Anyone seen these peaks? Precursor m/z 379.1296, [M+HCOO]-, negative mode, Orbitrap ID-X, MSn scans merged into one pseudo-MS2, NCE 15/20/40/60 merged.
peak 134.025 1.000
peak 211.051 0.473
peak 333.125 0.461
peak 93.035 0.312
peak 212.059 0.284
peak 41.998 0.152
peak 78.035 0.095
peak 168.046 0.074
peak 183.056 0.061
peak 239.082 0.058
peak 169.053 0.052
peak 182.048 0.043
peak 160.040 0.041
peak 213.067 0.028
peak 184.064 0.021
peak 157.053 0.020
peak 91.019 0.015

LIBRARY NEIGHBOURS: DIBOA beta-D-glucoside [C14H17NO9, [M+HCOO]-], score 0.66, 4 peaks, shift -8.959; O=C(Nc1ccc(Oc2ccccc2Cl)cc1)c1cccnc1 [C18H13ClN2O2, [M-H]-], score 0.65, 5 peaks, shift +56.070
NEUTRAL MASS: 334.1317
FORMULA: C20H18N2O3
FRAGMENTS: 333.125 C20H17N2O3-, 211.051 C12H7N2O2-, 134.025 C7H4NO2-
SMILES: O=C(Nc1cccc(OCCOc2ccccc2)c1)c1cccnc1
